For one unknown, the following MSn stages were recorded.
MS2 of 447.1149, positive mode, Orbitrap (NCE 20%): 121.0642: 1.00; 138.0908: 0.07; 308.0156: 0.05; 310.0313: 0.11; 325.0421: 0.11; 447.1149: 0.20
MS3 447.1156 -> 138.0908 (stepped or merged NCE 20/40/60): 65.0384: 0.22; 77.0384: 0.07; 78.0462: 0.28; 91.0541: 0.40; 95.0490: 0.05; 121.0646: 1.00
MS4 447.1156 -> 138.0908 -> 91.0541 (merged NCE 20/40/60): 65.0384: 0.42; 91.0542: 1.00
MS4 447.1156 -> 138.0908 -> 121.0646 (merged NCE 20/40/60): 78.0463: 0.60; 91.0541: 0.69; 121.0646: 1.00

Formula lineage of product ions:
C20H23N4O4S2+ -(C12H11N3O3S2)-> C8H12NO+ -(CH5NO)-> C7H7+
C20H23N4O4S2+ -(C12H11N3O3S2)-> C8H12NO+ -(H3N)-> C8H9O+
1. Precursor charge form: [M+H]+
2. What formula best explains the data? C20H22N4O4S2
3. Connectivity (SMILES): c1cc(CNC(=O)C2CCCN(S(=O)(=O)c3cccc4nsnc34)C2)cc(OC)c1
4. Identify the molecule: 1-(2,1,3-benzothiadiazol-4-ylsulfonyl)-N-(3-methoxybenzyl)-3-piperidinecarboxamide
